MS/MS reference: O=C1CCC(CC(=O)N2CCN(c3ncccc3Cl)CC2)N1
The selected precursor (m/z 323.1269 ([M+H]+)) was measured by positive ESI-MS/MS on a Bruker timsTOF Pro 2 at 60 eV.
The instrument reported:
strong (>30%): 155.0373
medium (5-30%): 129.0218 128.0264 119.0611 111.9953 84.0448
weak (<5%): 153.0218
